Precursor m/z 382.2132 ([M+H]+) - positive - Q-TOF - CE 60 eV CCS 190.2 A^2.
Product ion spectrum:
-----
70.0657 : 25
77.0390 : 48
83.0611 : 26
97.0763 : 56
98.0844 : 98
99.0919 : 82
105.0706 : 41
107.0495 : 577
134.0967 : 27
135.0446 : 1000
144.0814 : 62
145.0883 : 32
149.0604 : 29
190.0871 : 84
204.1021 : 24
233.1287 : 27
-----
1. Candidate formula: C22H27N3O3
2. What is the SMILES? Cc1cccc(C)c1NC(=O)CN1CCN(Cc2ccc(C(=O)O)cc2)CC1
